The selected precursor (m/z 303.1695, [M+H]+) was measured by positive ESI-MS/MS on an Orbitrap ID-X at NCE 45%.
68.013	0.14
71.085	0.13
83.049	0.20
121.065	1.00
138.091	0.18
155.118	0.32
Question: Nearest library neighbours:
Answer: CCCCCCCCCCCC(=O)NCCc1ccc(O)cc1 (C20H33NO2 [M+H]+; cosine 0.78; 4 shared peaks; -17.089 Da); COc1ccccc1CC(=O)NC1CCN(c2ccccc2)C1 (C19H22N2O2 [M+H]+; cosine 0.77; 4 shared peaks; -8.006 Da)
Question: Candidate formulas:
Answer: C11H23N6O2P (+0.7 ppm), C10H19FN8O2 (+2.4 ppm), C17H22N2O3 (-2.7 ppm), C8H24FN6O3P (-3.1 ppm); 12 CHNOPSFCl formulas within 5 ppm
Question: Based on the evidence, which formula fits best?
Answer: C17H22N2O3
Question: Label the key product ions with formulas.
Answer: 155.118 C8H15N2O+, 138.091 C8H12NO+, 121.065 C8H9O+, 83.049 C5H7O+, 71.085 C5H11+, 68.013 C3H2NO+
Question: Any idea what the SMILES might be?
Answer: COc1ccc(CC(=O)NNC2=CC(=O)CC(C)(C)C2)cc1
Question: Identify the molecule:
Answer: N'-(5,5-dimethyl-3-oxo-1-cyclohexen-1-yl)-2-(4-methoxyphenyl)acetohydrazide
